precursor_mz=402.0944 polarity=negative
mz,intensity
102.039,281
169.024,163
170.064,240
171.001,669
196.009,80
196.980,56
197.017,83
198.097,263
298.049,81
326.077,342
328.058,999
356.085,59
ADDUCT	[M+HCOO]-
FORMULA	C17H21ClFNO2S
FRAGMENTS	328.058 C15H16ClFNO2S-, 326.077 C16H18ClFNOS-, 102.039 C4H8NS-
GROUPS	amide; thioether; benzene ring; aryl fluoride; aryl chloride
SMILES	CCSC1(CNC(=O)C2CCOC2c2ccc(Cl)c(F)c2)CC1
INSTRUMENT	Bruker timsTOF Pro 2
COLLISION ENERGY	40 eV
CCS	191.3
